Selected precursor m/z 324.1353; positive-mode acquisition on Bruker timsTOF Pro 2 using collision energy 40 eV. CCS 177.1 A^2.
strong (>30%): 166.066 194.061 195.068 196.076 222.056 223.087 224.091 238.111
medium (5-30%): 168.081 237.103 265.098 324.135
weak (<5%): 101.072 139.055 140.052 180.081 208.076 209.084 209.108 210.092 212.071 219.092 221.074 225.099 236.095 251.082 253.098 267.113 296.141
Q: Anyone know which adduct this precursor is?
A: [M+H]+
Q: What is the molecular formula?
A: C18H17N3O3
Q: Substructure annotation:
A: amide; benzene ring; pyridine; furan
Q: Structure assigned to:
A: 2-{1-[2-(furan-2-yl)quinolin-4-yl]-N-methylformamido}-N-methylacetamide
Q: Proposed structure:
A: C(=O)(CN(C)C(=O)c1cc(-c2ccco2)nc2ccccc12)NC
